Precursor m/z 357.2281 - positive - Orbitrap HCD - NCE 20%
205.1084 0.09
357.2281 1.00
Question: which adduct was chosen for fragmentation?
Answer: [M+H]+
Question: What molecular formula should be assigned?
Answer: C20H28N4O2
Question: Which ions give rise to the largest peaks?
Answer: 205.1084 C10H13N4O+
Question: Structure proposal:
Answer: O=C(NC1CCC2(CCOCC2)CC1)c1cc2cnn(CC)c2nc1C
